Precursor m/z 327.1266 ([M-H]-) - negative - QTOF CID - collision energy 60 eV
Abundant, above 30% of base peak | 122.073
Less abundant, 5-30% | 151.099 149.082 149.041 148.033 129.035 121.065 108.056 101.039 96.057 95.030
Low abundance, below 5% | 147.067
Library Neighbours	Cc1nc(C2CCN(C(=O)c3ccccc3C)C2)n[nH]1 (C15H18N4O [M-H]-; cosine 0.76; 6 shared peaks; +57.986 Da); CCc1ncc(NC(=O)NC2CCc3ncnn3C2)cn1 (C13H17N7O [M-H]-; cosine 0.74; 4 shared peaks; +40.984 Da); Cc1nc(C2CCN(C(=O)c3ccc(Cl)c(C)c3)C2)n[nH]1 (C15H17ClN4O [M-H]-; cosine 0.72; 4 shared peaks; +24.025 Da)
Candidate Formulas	C8H19F2N8O2P (+0.6 ppm), C17H17FN4O2 (+1.0 ppm), C12H20F4N4S (-1.8 ppm), C10H14F2N10O (+5.7 ppm), C12H24O10 (-9.4 ppm); 50 CHNOPSFCl formulas within 10 ppm
Formula	C17H17FN4O2
Fragments	151.099 C7H11N4-; 149.082 C7H9N4-; 149.041 C9H6FO-; 129.035 C9H5O-; 122.073 C6H8N3-; 108.056 C5H6N3-; 101.039 C8H5-; 96.057 C4H6N3-
Smiles	Cc1nc(C2CCN(C(=O)c3cc4c(C)ccc(F)c4o3)C2)n[nH]1
